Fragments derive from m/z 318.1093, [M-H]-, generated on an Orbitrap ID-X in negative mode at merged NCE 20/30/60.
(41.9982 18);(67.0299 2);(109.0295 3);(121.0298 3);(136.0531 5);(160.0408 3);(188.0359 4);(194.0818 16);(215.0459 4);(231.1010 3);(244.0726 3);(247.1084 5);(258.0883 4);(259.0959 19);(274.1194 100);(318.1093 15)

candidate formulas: C15H17N3O5 (-0.8 ppm), C10H17F4N3O4 (+3.3 ppm), C16H18FN3OS (+3.5 ppm), C9H23Cl2N5O3 (-3.8 ppm), C12H18FN3O6 (-4.3 ppm); 22 CHNOPSFCl formulas within 5 ppm
formula: C15H17N3O5
fragments: 274.1194 C14H16N3O3-, 258.0883 C13H12N3O3-, 194.0818 C10H12NO3-, 160.0408 C9H6NO2-, 136.0531 C8H8O2-, 41.9982 CNO-
smiles: COc1cc(C(=O)Nc2cnn(CC(=O)O)c2)cc(OC)c1C
